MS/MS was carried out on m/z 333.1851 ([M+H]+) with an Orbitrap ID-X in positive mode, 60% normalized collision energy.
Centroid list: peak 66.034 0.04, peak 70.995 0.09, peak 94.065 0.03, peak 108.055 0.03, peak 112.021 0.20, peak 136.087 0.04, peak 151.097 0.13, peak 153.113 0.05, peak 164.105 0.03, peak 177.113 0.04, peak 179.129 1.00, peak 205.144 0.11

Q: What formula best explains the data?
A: C16H24N6S
Q: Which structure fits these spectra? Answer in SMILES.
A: c1(NCC)cc(C)nc(N2CCN(Cc3csc(C)n3)CC2)n1
Q: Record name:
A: N-ethyl-6-methyl-2-{4-[(2-methyl-1,3-thiazol-4-yl)methyl]piperazin-1-yl}pyrimidin-4-amine
